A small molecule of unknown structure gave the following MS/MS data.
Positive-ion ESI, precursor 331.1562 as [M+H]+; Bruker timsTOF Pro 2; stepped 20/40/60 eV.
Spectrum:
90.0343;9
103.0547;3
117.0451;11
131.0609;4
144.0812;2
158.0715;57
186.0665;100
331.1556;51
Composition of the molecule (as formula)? C20H18N4O. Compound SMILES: Cc1nnc(-c2ccc(C(=O)N3CC4(CC4)c4ccccc43)cc2)[nH]1.
